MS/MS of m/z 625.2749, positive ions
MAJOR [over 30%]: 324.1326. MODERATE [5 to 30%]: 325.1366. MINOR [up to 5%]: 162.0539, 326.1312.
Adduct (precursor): [2M+Na]+. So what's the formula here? C16H19N3O3. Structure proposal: c1cn(C)nc1NC(=O)COc1ccc(CC=C)cc1OC. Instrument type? Bruker timsTOF Pro 2. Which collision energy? stepped 20/40/60 eV. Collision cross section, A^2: 255.9.
